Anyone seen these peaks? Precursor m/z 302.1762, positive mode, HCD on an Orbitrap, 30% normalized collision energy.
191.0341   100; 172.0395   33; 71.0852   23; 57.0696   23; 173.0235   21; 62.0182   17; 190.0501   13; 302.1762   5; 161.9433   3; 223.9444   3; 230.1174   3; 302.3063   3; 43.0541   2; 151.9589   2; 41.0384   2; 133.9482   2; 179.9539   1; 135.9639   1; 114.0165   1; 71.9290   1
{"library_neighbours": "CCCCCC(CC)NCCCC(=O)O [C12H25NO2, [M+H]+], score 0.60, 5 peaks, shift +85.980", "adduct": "[M+H]+", "neutral_mass": "301.1678", "candidate_formulas": "C13H26F3NOS (+0.7 ppm), C8H24FN7O2S (-2.3 ppm), C10H25ClFN5O2 (+2.8 ppm), C9H25FN5O3P (+3.4 ppm), C18H23NO3 (+3.8 ppm); 10 CHNOPSFCl formulas within 5 ppm", "formula": "C18H23NO3", "fragments": "190.0501 C10H8NO3+, 173.0235 C10H5O3+, 172.0395 C10H6NO2+, 71.0852 C5H11+, 57.0696 C4H9+", "smiles": "CCCCC(CC)CNC(=O)c1cc2ccccc2c(=O)o1"}
